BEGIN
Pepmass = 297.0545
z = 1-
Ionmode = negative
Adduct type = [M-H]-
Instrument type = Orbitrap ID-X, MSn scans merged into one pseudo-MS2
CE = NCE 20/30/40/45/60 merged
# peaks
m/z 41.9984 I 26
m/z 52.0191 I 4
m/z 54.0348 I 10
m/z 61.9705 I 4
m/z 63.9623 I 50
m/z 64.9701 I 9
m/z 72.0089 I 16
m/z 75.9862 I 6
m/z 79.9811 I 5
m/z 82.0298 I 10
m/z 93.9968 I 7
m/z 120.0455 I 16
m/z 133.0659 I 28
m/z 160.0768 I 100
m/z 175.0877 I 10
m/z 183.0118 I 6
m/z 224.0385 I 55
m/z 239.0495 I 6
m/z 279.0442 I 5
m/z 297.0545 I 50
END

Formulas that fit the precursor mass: C15H10F4O2 (+0.3 ppm), C15H19ClS2 (+0.4 ppm), C12H14N2O5S (-1.9 ppm), C8H8ClFN10 (+4.0 ppm); 31 CHNOPSFCl formulas within 5 ppm
Molecular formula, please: C12H14N2O5S
Give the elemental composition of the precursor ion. C12H13N2O5S-
Q: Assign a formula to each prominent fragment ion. 224.0385 C10H10NO3S-; 160.0768 C10H10NO-; 63.9623 O2S-
Fingerprint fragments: 41.9984 = cyanate
2D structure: c1(C(=O)N2CC(S(=O)(=O)NCC(=O)O)C2)ccccc1
